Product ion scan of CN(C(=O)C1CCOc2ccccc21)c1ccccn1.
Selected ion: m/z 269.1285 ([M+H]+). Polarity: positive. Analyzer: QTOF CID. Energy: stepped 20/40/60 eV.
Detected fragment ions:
77.039	154
78.035	89
79.054	125
94.053	69
103.055	120
105.070	634
107.061	39
109.076	770
115.055	22
133.065	999
174.092	31
251.118	49
269.129	330
